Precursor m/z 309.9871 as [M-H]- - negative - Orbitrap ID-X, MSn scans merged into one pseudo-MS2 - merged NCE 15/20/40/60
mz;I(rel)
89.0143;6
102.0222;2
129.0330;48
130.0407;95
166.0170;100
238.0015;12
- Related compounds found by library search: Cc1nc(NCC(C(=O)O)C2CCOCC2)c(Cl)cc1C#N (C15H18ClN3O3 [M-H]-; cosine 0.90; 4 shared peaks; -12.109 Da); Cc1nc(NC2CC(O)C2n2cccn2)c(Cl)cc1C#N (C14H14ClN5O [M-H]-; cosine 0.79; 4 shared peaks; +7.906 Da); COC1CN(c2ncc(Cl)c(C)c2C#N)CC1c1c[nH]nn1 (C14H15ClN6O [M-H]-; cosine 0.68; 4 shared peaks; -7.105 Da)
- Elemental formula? C11H6ClN3O6
- Class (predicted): Carboxylic acids and derivatives / Amino acids, peptides, and analogues
- What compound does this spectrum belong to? Lodoxamide
- Proposed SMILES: N#Cc1cc(NC(=O)C(=O)O)c(Cl)c(NC(=O)C(=O)O)c1
